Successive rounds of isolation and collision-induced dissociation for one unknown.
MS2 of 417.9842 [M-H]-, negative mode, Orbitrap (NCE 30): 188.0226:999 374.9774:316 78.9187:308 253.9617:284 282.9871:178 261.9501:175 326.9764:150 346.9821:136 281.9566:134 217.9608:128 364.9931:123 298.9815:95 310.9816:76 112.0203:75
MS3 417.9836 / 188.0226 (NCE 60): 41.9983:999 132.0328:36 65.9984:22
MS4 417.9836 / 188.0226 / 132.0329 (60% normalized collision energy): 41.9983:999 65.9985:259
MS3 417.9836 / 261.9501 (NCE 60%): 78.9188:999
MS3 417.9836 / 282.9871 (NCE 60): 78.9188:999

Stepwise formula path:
C17H10BrFN3O4-, minus C8H6BrFNO gives C9H4N2O3-, minus C2O2 gives C7H4N2O-
C17H10BrFN3O4-, minus C6H5FN2O2 gives C11H5BrNO2-
C17H10BrFN3O4-, minus C3H2FNO4 gives C14H8BrN2-
formula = C17H11BrFN3O4
smiles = Brc1ccc(CN2C(=O)c3cccn3C3(CC(=O)NC3=O)C2=O)c(F)c1
name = Ranirestat
